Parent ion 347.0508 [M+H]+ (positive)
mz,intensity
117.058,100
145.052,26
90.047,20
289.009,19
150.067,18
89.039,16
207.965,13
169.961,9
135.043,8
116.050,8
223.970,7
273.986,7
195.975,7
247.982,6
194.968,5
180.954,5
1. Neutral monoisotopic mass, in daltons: 346.0429
2. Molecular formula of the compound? C15H15BrN4O
3. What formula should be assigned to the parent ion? C15H16BrN4O+
4. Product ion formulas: 289.009 C12H10BrN4+, 150.067 C7H8N3O+, 117.058 C8H7N+
5. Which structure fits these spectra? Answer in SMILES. CCc1ncc(NC(=O)c2cc(Br)cnc2C2CC2)cn1
6. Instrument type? Bruker timsTOF Pro 2
7. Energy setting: 60 eV
8. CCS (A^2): 179.2
